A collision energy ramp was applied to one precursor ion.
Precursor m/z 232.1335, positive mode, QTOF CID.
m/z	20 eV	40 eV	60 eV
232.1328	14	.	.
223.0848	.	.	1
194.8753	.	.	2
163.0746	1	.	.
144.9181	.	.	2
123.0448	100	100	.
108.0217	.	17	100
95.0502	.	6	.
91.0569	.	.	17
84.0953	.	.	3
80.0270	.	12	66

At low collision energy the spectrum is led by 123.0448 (C7H7O2+); at high energy, 108.0217 (C6H4O2+) takes over.
Question: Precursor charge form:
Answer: [M+H-H2O]+
Question: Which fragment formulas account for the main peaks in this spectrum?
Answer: 123.0448 C7H7O2+, 108.0217 C6H4O2+, 80.0270 C5H4O+
Question: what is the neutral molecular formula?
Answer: C14H19NO3
Question: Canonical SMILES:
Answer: C(=O)(c1ccoc1CC)N1CCC(O)(C2CC2)C1
